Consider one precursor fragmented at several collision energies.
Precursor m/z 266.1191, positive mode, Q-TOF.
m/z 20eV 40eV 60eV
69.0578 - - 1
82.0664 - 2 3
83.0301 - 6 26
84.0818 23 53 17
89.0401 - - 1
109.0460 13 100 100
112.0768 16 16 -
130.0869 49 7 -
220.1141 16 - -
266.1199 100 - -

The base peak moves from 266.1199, C14H17FNO3+, at the lowest energy to 109.0460, C7H6F+, at the highest.
1. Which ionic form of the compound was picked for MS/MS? [M+H]+
2. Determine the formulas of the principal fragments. 220.1141 C13H15FNO+, 130.0869 C6H12NO2+, 112.0768 C6H10NO+, 109.0460 C7H6F+, 84.0818 C5H10N+
3. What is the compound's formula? C14H16FNO3
4. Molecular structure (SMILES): C1N(C(=O)Cc2cccc(F)c2)CCC1(C)C(=O)O
